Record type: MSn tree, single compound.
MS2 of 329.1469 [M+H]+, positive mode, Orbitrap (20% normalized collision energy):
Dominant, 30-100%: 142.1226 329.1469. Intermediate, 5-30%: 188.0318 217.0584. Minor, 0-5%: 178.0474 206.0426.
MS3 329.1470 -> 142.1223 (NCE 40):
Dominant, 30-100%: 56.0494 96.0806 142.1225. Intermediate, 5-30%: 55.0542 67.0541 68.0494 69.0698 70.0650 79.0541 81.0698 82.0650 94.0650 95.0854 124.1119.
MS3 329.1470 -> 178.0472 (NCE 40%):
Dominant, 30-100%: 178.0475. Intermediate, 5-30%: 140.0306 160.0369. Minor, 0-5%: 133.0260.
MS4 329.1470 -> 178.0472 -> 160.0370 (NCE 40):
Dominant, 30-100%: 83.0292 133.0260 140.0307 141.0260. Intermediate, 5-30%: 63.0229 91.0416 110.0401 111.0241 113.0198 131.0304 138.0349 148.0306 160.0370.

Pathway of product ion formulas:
C16H20F3N2O2+ -(C8H4F3NO)-> C8H16NO+
formula	C16H19F3N2O2
smiles	n1ccc(C(F)(F)F)cc1CC(=O)N1CC(C2CCOCC2)C1
